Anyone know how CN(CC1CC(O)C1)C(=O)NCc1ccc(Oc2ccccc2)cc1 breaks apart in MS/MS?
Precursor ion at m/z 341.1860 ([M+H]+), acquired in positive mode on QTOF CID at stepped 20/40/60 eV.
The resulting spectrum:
77.0389	14%
98.0967	10%
116.1075	40%
142.0869	33%
153.0703	11%
155.0860	24%
171.1135	10%
183.0811	100%
CCS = 190.6
